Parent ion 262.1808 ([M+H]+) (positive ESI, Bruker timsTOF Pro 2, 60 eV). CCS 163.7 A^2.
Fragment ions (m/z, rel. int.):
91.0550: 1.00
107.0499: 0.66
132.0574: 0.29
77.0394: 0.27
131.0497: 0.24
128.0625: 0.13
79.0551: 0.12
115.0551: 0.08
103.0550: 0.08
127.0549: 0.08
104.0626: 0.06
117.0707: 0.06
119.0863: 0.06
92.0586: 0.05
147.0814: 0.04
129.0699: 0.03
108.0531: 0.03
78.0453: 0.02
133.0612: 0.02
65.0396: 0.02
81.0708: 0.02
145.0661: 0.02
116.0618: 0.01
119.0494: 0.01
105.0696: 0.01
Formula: C16H23NO2
Smiles: c12ccccc1C(NC1CCC(O)CC1)CCCO2
